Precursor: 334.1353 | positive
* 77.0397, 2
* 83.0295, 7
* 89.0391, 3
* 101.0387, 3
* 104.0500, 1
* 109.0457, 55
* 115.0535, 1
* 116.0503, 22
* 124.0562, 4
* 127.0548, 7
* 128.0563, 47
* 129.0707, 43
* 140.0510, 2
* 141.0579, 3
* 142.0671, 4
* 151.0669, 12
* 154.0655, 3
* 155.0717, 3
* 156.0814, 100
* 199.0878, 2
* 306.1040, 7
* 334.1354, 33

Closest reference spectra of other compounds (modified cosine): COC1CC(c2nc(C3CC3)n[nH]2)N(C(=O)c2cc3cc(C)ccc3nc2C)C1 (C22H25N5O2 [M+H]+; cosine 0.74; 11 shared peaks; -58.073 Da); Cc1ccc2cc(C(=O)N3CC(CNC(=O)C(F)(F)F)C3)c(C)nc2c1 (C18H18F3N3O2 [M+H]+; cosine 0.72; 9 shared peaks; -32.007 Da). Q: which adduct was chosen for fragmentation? [M+H]+. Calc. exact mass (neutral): 333.1277. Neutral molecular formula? C20H16FN3O. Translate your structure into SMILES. N#Cc1cccc(C2(c3nc(Cc4cccc(F)c4)no3)CCC2)c1. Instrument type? Bruker timsTOF Pro 2. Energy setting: 20/40/60 eV combined. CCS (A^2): 175.9.
